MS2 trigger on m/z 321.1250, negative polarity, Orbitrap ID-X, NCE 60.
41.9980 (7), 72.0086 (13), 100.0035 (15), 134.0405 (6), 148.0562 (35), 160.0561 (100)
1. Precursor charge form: [M-H]-
2. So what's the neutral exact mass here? 322.1329
3. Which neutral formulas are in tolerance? C12H23F4O3P (+0.6 ppm), C16H19FN2O4 (-1.9 ppm), C15H22F3O2P (+4.1 ppm); 25 CHNOPSFCl formulas within 5 ppm
4. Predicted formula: C16H19FN2O4
5. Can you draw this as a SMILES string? CC(C)(C)OC(=O)NC(Cc1c[nH]c2ccc(F)cc12)C(=O)O
